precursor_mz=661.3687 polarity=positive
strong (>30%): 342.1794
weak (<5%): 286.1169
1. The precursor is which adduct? [2M+Na]+
2. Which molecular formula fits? C17H25N3O3
3. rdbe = 7
4. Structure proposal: COC(=O)C1C2CCC(C2)C1NC(=O)c1cnn(C(C)(C)C)c1
5. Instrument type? Bruker timsTOF Pro 2
6. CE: 60 eV
7. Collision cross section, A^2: 266.2
